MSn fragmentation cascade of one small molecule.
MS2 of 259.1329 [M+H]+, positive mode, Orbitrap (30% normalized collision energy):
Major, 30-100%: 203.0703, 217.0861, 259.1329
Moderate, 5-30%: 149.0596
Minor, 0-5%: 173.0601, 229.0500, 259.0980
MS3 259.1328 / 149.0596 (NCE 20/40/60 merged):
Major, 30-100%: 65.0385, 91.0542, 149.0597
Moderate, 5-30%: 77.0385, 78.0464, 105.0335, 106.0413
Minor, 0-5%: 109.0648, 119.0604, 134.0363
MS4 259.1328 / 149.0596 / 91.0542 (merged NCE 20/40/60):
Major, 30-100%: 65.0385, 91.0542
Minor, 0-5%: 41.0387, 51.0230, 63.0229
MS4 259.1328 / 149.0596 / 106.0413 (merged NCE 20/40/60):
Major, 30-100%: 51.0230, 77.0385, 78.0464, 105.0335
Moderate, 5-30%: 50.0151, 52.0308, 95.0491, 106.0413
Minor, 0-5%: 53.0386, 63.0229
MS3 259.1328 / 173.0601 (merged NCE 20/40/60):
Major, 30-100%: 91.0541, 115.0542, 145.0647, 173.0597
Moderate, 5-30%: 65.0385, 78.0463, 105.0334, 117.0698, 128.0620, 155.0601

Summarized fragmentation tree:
C16H19O3+, minus C7H10O gives C9H9O2+, minus C2H2O2 gives C7H7+
C16H19O3+, minus C7H10O gives C9H9O2+, minus C2H3O gives C7H6O+
C16H19O3+, minus C5H10O gives C11H9O2+
Question: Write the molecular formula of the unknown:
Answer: C16H18O3
Question: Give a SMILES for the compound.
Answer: C=CC(C)(C)c1c(OC)oc2cccc(C)c2c1=O
Question: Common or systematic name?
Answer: 2-Methoxy-5-methyl-3-(2-methylbut-3-en-2-yl)chromen-4-one
